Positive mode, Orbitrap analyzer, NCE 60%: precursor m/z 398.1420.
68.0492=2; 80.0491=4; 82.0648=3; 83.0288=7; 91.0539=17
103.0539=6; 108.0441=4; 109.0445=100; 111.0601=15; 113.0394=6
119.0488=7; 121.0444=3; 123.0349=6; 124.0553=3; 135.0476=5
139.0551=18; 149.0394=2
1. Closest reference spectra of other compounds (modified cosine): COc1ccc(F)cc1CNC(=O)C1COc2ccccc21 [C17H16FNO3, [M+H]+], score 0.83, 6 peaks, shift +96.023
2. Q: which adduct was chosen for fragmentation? [M+H]+
3. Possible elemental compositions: C20H17F2N5O2 (-0.8 ppm), C16H29Cl2N3O2S (-2.6 ppm), C15H26ClFN3O4P (+3.5 ppm), C11H26ClF2N5O4S (-3.7 ppm), C13H24ClN5O7 (-4.3 ppm); 65 CHNOPSFCl formulas within 5 ppm
4. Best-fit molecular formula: C20H17F2N5O2
5. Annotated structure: Cc1c(-c2nc(Cc3cccc(F)c3)no2)nnn1CCOc1ccc(F)cc1
